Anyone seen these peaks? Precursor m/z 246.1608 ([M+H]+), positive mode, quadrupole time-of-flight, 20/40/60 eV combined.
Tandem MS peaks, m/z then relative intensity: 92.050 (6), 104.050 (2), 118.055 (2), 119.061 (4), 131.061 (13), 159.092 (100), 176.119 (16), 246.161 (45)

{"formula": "C14H19N3O", "smiles": "CCCC(=O)NCCCc1nc2ccccc2[nH]1", "name": "N-[3-(1H-1,3-benzodiazol-2-yl)propyl]butanamide"}
